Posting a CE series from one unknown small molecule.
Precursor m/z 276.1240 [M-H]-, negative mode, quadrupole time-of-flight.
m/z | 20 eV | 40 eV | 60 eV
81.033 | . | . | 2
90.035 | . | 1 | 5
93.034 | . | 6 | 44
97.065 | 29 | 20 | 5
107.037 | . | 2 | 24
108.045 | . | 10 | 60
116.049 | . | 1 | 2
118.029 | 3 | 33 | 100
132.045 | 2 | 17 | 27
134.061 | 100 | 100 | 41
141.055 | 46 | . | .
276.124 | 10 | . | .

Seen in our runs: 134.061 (C8H8NO-) tops the low-energy scan, 118.029 (C7H4NO-) tops the high-energy scan.
Identify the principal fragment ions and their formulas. 141.055 C7H9O3-, 134.061 C8H8NO-, 132.045 C8H6NO-, 118.029 C7H4NO-, 108.045 C6H6NO-, 97.065 C6H9O-, 93.034 C6H5O-. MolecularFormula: C15H19NO4. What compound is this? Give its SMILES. CC(C)(CC(=O)O)CC(=O)N1CCOc2ccccc21.
